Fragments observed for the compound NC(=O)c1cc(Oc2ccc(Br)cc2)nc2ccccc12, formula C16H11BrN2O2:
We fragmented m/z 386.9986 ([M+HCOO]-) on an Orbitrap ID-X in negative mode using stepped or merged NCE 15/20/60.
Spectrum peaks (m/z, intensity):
**+++ (above 30% of base peak)** 44.9976, 340.9911, 41.9979
**++ (5-30%)** 170.9436
